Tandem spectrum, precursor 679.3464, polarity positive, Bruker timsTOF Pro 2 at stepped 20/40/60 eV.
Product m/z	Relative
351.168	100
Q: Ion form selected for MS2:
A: [2M+Na]+
Q: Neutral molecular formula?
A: C19H24N2O3
Q: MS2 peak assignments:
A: 351.168 C19H24N2NaO3+
